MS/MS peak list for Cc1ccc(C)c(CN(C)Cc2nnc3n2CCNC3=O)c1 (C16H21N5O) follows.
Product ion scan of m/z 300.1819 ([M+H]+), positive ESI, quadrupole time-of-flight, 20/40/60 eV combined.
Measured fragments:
strong (>30%): 119.086 162.128
medium (5-30%): 91.055 300.182
weak (<5%): 103.054 104.062 117.070
